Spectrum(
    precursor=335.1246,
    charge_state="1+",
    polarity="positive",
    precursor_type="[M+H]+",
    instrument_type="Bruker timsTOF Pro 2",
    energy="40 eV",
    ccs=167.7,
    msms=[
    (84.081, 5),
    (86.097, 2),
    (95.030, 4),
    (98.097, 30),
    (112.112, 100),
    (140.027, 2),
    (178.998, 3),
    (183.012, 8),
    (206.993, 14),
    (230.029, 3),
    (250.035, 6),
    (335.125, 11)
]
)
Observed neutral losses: C5H11N (piperidine) to 250.035. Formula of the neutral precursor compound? C14H20F2N2O3S. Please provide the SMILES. O=S(=O)(NCCN1CCCCC1)c1ccccc1OC(F)F. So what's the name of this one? 2-(difluoromethoxy)-N-[2-(piperidin-1-yl)ethyl]benzene-1-sulfonamide.
